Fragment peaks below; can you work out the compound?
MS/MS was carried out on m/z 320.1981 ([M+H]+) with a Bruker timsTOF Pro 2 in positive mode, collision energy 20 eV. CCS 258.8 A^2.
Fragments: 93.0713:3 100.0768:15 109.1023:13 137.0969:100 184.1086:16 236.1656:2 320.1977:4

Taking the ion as [M+H]+, the neutral mass is 320.1981 - 1.0073 = 319.1908 Da.
Got 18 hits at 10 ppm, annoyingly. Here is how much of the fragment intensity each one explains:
C17H25N3O3 +3.9 ppm, 100%
C12H26ClN7O +6.5 ppm, 100%
C11H26N7O2P +7.1 ppm, 100%
C12H23F2N7O -7.5 ppm, 100%
Rather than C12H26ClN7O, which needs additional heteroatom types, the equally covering C17H25N3O3 is selected (+3.9 ppm, RDBE 7).
Consistent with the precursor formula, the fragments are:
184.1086 C8H14N3O2+, loss of C9H12O
137.0969 C9H13O+, loss of C8H13N3O2
109.1023 C8H13+, loss of C9H13N3O3
100.0768 C5H10NO+, loss of C12H16N2O2; methylene-morpholinium
Parts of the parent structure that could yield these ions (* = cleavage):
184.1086 *N1CCOC(C)C1c1nc(C)no1
137.0969 *C(=O)C=C1CCC(C)CC1
109.1023 *C=C1CCC(C)CC1
100.0768 *C1C(C)OCCN1*
We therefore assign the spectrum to c1(C2C(C)OCCN2C(=O)C=C2CCC(C)CC2)nc(C)no1, a compound of formula C17H25N3O3.
